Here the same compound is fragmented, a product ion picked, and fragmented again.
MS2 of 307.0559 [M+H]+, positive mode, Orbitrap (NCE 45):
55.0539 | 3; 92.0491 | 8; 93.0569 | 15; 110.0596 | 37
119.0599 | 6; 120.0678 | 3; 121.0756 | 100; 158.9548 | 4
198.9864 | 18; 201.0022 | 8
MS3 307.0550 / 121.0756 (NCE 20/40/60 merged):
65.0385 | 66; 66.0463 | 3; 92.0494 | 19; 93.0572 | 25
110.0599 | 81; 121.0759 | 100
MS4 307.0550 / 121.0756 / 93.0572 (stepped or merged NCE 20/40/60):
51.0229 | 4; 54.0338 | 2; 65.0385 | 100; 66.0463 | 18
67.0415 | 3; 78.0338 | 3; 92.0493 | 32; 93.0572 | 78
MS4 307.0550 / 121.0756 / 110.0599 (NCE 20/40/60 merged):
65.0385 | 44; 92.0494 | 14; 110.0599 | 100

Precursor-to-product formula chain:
C13H16BrN4+, minus C6H7BrN2 gives C7H9N2+, minus CH2N gives C6H7N+
Question: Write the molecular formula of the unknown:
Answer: C13H15BrN4
Question: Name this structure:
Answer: 2-({3-[(4-bromo-1H-pyrazol-1-yl)methyl]azetidin-1-yl}methyl)pyridine
Question: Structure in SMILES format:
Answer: n1cc(Br)cn1CC1CN(Cc2ccccn2)C1
